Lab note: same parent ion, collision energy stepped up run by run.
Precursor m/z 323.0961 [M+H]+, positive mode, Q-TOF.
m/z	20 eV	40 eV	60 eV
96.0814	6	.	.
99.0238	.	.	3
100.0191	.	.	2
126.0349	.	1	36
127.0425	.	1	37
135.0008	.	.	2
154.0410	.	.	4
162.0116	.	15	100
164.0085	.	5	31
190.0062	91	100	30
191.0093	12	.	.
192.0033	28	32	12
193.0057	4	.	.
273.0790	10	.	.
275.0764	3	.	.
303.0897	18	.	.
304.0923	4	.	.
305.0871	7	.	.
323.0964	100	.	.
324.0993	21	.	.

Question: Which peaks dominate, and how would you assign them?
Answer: 303.0897 C16H16ClN2O2+; 126.0349 C6H5FNO+
Question: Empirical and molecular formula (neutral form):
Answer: C16H16ClFN2O2
Question: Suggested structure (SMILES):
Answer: O=C(c1ccc(Cl)c2cccnc12)N1CCCC(F)(CO)C1
Question: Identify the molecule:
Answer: [1-(5-chloroquinoline-8-carbonyl)-3-fluoropiperidin-3-yl]methanol
